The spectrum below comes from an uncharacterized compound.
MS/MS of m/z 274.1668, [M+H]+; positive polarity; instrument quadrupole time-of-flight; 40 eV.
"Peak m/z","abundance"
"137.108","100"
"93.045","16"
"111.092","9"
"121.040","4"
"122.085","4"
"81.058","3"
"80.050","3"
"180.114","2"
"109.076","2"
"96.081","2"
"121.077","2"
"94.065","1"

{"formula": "C14H19N5O", "smiles": "Cc1cnc(C(=O)NC(C)c2c(C)nn(C)c2C)cn1"}
